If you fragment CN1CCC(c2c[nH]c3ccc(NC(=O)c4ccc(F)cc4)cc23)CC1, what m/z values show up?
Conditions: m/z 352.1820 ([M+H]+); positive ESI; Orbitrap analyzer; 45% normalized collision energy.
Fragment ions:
MZ:352.1828, int:5
MZ:321.1407, int:2
MZ:281.1090, int:2
MZ:123.0238, int:5
MZ:98.0962, int:100
MZ:96.0805, int:6
MZ:70.0649, int:19
MZ:55.0541, int:8
MZ:44.0494, int:4
